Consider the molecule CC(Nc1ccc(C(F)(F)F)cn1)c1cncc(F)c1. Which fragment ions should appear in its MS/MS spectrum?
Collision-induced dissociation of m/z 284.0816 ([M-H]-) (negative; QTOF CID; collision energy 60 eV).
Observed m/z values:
**+++ (> 30 %)** 76.0195 [C5H2N-] / 96.0259 [C5H3FN-]
**++ (5–30 %)** 94.0106 [C5HFN-] / 127.0293 / 133.0201 / 147.0358 [C8H4FN2-]
**+ (≤ 5 %)** 74.0035 [C5N-] / 106.0100 [C6HFN-] / 114.0174 / 126.0157 [C6H2F2N-] / 160.0378 [C7H5F3N-] / 161.0346 [C6H4F3N2-]
